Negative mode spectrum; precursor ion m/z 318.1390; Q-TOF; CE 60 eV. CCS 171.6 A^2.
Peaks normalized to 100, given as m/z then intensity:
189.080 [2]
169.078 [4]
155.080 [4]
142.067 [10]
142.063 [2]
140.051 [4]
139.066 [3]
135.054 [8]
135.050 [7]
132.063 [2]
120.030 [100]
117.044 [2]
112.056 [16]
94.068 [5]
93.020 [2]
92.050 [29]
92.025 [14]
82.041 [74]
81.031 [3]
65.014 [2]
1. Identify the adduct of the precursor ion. [M+HCOO]-
2. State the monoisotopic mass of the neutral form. 273.1401
3. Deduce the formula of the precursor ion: C12H18F2N5O3-
4. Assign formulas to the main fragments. 120.030 C4H2N5-, 92.050 C6H6N-, 82.041 C3H4N3-
5. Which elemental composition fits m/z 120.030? C4H2N5-
6. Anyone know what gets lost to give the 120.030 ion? C8H16F2O3
7. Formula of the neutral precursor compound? C11H17F2N5O
8. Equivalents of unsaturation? 5
9. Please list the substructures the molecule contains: urea
10. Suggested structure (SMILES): C(NC(=O)NC1CCC(F)(F)CC1)c1cnnn1C
